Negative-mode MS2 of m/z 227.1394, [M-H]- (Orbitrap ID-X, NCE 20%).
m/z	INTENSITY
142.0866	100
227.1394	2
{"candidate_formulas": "C11H20N2O3 (-3.1 ppm)", "formula": "C11H20N2O3", "groups": "carboxylic acid, urea", "smiles": "CC(C)NC(=O)NC1(C(=O)O)CCCCC1"}
